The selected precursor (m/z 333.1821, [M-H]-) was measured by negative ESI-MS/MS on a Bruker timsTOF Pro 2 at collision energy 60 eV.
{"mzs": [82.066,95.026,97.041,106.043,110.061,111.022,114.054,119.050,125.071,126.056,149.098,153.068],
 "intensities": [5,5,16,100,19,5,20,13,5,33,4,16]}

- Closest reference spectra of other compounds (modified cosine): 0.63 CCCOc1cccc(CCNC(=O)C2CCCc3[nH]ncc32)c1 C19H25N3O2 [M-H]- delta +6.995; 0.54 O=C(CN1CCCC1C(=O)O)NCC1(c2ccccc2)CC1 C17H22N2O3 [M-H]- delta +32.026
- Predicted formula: C18H26N2O4
- Proposed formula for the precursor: C18H25N2O4-
- Give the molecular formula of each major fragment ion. 153.068 C7H9N2O2-, 126.056 C6H8NO2-, 119.050 C8H7O-, 114.054 C5H8NO2-, 111.022 C4H3N2O2-, 110.061 C6H8NO-, 106.043 C7H6O-, 97.041 C4H5N2O-
- Predicted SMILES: C1CCN(CC(=O)NCCc2ccc(OC(C)C)cc2)C1C(=O)O
- Compound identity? 1-[({2-[4-(propan-2-yloxy)phenyl]ethyl}carbamoyl)methyl]pyrrolidine-2-carboxylic acid
